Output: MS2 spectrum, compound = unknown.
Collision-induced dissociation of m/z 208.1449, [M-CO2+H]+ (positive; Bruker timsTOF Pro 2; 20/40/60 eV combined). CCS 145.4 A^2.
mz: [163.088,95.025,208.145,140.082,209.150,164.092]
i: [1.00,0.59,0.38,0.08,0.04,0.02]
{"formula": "C12H17N3O3", "groups": "carboxylic acid, amide, pyrazole", "smiles": "CC(NC(=O)c1ccn(C2CCCC2)n1)C(=O)O", "name": "(2S)-2-[(1-cyclopentyl-1H-pyrazol-3-yl)formamido]propanoic acid"}
